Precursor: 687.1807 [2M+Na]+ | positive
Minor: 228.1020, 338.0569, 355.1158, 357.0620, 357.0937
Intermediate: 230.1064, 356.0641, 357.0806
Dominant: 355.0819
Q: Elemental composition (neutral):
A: C15H16N4O3S
Q: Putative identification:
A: 2-(2,3-dihydro-1,4-benzodioxin-6-yl)-N-(1,3,4-thiadiazol-2-yl)pyrrolidine-1-carboxamide
Q: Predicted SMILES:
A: O=C(Nc1nncs1)N1CCCC1c1ccc2c(c1)OCCO2
Q: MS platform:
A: Bruker timsTOF Pro 2
Q: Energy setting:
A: 40 eV
Q: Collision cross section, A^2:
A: 265.9
